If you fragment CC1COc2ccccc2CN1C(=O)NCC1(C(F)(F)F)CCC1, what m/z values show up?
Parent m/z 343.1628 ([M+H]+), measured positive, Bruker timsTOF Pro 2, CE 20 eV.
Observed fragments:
343.1629  20%
237.1215  22%
190.0866  4%
164.1077  100%
147.0808  3%
Collision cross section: 170.4
